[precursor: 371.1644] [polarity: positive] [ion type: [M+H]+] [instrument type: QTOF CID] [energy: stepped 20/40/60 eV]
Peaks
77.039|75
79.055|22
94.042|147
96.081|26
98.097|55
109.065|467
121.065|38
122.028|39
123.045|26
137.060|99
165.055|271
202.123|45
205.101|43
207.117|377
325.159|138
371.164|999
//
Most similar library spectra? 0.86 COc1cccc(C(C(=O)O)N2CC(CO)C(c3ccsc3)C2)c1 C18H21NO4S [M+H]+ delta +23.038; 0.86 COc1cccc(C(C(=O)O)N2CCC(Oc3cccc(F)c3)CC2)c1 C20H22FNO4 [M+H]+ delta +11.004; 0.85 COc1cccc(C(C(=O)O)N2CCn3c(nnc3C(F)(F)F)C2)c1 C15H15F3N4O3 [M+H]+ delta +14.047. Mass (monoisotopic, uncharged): 370.1562. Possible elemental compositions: C18H28ClN2O2P (-1.5 ppm), C17H26N2O5S (+2.4 ppm), C16H29Cl2FN2O2 (-5.1 ppm), C17H29ClF2O2S (+7.1 ppm), C23H21F3O (+7.2 ppm); 82 CHNOPSFCl formulas within 10 ppm. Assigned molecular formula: C17H26N2O5S. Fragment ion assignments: 325.159 C16H25N2O3S+; 202.123 C13H16NO+; 165.055 C9H9O3+; 137.060 C8H9O2+; 109.065 C7H9O+; 98.097 C6H12N+; 94.042 C6H6O+; 77.039 C6H5+. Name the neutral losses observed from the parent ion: CH2O2 (formic acid (or H2O + CO)) to 325.159. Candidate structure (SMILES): CN(CC1CCCN(C(C(=O)O)c2cccc(OC)c2)C1)S(C)(=O)=O. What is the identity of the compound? 2-(3-methoxyphenyl)-2-{3-[(N-methylmethanesulfonamido)methyl]piperidin-1-yl}acetic acid.
